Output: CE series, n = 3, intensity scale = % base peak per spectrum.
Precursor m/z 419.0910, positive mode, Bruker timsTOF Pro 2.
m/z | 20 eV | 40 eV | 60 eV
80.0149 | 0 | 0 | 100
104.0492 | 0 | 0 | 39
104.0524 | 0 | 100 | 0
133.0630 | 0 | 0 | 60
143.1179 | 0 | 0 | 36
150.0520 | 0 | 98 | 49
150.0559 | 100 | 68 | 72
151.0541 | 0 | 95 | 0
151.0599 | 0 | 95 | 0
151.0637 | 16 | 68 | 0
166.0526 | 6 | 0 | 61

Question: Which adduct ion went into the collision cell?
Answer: [M+H]+
Question: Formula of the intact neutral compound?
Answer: C19H18N2O7S
Question: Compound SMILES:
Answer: c1(S(=O)(=O)Nc2ccc3c(c2)OCCO3)ccc(N2CC(C(=O)O)CC2=O)cc1
